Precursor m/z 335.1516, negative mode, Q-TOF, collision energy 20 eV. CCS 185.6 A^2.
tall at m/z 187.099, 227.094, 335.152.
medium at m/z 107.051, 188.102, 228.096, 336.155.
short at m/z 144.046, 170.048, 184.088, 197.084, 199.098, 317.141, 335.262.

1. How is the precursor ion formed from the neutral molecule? [M-H]-
2. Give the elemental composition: C19H20N4O2
3. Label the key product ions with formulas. 227.094 C12H11N4O-; 187.099 C10H11N4-; 107.051 C7H7O-
4. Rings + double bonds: 12
5. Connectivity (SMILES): n1c(CC)n[nH]c1-c1ccccc1NC(=O)COc1ccc(C)cc1
